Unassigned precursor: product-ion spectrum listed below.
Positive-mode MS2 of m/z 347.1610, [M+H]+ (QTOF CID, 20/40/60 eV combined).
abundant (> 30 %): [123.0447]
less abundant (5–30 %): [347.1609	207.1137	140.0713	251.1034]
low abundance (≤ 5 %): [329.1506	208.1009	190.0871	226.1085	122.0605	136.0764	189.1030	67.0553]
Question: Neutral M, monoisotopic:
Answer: 346.1529
Question: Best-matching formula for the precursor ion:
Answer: C18H23N2O5+
Question: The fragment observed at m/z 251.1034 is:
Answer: C12H15N2O4+
Question: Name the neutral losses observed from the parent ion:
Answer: H2O (water) to 329.1506
Question: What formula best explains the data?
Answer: C18H22N2O5
Question: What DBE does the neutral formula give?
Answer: 9
Question: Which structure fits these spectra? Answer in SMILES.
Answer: Cc1cc(C)c(C(=O)NC2COCC2NC(=O)c2oc(C)cc2C)o1
Question: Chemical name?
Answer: N-[(3S,4R)-4-(3,5-dimethylfuran-2-amido)oxolan-3-yl]-3,5-dimethylfuran-2-carboxamide
